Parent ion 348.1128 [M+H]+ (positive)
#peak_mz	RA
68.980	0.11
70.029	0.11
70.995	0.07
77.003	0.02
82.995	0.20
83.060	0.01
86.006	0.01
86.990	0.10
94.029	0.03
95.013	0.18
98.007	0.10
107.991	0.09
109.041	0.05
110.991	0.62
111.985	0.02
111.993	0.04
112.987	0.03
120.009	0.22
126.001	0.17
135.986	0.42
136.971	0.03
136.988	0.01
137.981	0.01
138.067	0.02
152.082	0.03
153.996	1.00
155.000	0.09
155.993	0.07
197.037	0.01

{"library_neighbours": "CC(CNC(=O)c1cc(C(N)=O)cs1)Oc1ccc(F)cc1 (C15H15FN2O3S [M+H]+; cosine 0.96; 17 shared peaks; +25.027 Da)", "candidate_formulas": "C15H17N5O3S (+0.9 ppm), C8H23ClN7O2PS (-1.4 ppm), C16H10FN9 (+3.5 ppm), C15H20ClF2N3S (+6.0 ppm), C13H27Cl2NO3S (-9.6 ppm); 81 CHNOPSFCl formulas within 10 ppm", "formula": "C15H17N5O3S", "fragments": "153.996 C6H4NO2S+; 135.986 C6H2NOS+; 126.001 C5H4NOS+; 110.991 C5H3OS+; 82.995 C4H3S+", "groups": "amide; methoxy; piperazine; thiophene; pyrimidine", "smiles": "COc1ccnc(N2CCN(C(=O)c3cc(C(N)=O)cs3)CC2)n1", "name": "5-[4-(4-methoxypyrimidin-2-yl)piperazine-1-carbonyl]thiophene-3-carboxamide", "instrument": "Bruker timsTOF Pro 2", "collision_energy": "60 eV", "ccs": "173.5"}
